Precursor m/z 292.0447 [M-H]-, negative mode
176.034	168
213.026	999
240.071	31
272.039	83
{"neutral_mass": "293.0522", "formula": "C14H12FNO3S", "rdbe": "9", "smiles": "COC(=O)c1ccc(F)c(NC(=O)Cc2cccs2)c1", "instrument": "Bruker timsTOF Pro 2", "collision_energy": "40 eV", "ccs": "168.8"}
